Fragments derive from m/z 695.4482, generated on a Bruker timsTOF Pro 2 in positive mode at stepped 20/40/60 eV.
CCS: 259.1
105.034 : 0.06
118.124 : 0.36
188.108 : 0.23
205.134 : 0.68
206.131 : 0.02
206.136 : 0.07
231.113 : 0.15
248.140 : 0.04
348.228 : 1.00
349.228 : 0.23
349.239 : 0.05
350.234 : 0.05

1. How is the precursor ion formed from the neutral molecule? [2M+H]+
2. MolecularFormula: C19H29N3O3
3. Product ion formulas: 348.228 C19H30N3O3+; 231.113 C13H15N2O2+; 205.134 C12H17N2O+; 188.108 C12H14NO+; 118.124 C6H16NO+
4. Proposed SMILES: CC(C)C(C)(CO)NC(=O)NC1CCN(C(=O)c2ccccc2)CC1
5. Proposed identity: 1-(1-benzoylpiperidin-4-yl)-3-(1-hydroxy-2,3-dimethylbutan-2-yl)urea
